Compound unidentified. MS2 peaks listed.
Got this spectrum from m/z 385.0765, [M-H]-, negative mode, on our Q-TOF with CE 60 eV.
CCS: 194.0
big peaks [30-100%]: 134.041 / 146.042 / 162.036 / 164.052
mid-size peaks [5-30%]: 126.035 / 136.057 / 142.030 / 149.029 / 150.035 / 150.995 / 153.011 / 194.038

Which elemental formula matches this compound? C20H16ClFN2O3. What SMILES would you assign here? CC(NC(=O)C1CC(=O)Nc2cc(F)ccc21)c1cc2cc(Cl)ccc2o1.
